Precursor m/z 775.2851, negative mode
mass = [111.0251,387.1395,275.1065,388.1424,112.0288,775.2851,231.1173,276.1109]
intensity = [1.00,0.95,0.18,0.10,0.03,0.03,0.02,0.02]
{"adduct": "[2M-H]-", "formula": "C17H25FN2O5S", "fragments": "387.1395 C17H24FN2O5S-, 111.0251 C6H4FO-", "name": "2-{[1-(ethanesulfonyl)piperidin-4-yl][2-(2-fluorophenoxy)ethyl]amino}acetic acid", "smiles": "CCS(=O)(=O)N1CCC(N(CCOc2ccccc2F)CC(=O)O)CC1", "instrument": "Bruker timsTOF Pro 2", "collision_energy": "stepped 20/40/60 eV", "ccs": "265.3"}
